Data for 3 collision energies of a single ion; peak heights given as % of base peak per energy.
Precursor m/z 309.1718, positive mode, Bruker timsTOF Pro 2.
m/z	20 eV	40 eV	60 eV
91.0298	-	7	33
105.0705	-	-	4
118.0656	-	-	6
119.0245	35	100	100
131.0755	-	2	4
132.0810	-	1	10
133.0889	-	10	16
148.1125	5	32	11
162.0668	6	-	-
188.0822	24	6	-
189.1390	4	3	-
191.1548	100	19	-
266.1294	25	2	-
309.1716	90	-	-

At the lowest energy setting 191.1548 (C12H19N2+) is the base peak; at the highest, 119.0245 (C6H3N2O+) is.
1. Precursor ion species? [M+H]+
2. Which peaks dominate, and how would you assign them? 266.1294 C16H16N3O+, 191.1548 C12H19N2+, 188.0822 C10H10N3O+, 148.1125 C10H14N+, 133.0889 C9H11N+, 132.0810 C9H10N+, 119.0245 C6H3N2O+, 91.0298 C5H3N2+
3. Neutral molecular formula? C18H20N4O
4. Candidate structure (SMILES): C1CN(c2cc(C)ccc2C)CCN1C(=O)c1c[nH]c(C#N)c1
